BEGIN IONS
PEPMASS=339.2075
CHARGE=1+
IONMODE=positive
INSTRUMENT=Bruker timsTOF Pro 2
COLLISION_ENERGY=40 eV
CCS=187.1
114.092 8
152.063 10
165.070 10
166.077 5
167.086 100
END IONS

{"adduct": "[M+H]+", "formula": "C21H26N2O2", "groups": "amide; alcohol; tertiary amine; benzene ring; piperidine", "smiles": "CN(C(=O)CN1CCC(O)CC1)C(c1ccccc1)c1ccccc1"}
